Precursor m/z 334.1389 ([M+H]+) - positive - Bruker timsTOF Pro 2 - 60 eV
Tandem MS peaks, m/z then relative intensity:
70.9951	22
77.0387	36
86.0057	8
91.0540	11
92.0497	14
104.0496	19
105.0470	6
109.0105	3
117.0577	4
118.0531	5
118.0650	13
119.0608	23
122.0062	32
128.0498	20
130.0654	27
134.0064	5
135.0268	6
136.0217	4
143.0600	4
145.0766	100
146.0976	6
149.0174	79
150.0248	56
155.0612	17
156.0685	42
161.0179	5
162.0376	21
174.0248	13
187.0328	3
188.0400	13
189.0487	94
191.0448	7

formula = C17H20FN3OS
smiles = OCC12CN(Cc3csc(Nc4ccccc4)n3)CC(F)(C1)C2
